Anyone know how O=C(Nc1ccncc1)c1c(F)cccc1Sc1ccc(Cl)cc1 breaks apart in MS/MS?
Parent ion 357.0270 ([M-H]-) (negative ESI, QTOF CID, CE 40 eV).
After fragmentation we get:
# Product m/z	INTENSITY
127.0026	18
142.9729	54
201.0182	38
203.0382	5
214.9727	17
216.9889	8
234.9788	42
236.9945	100
